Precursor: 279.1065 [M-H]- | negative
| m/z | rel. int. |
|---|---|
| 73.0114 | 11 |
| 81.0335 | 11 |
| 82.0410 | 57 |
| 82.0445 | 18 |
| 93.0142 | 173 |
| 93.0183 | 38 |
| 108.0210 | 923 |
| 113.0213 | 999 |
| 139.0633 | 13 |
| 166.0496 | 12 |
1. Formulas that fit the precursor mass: C5H16ClF3N8 (-0.3 ppm), C13H14F2N4O (+0.7 ppm), C10H21ClN4OS (+4.7 ppm), C8H17FN6O2S (+7.2 ppm); 21 CHNOPSFCl formulas within 10 ppm
2. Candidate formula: C13H14F2N4O
3. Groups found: urea, benzene ring, pyrazole, aryl fluoride
4. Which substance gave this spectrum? 1-[1-(3,4-difluorophenyl)ethyl]-1-methyl-3-(1H-pyrazol-4-yl)urea
5. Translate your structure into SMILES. CC(c1ccc(F)c(F)c1)N(C)C(=O)Nc1cn[nH]c1
6. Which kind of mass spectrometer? Bruker timsTOF Pro 2
7. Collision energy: 40 eV
8. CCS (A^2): 165.0
